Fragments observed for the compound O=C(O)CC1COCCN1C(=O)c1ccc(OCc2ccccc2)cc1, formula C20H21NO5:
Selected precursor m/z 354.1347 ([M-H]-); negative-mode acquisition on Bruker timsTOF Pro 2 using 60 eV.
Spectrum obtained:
<productMz>92.027 93.035 106.042 118.029 120.021 132.045 135.032 148.040 160.040 162.056 188.069</productMz>
<rel_int>735 360 111 107 119 82 58 211 491 999 37</rel_int>
<ann>"C6H4O-" "C6H5O-" "C7H6O-" "C7H4NO-" "C7H4O2-" "C8H6NO-" "C7H5NO2-" "C8H6NO2-" "C9H6NO2-" "C9H8NO2-" "C11H10NO2-"</ann>
CCS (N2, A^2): 182.3
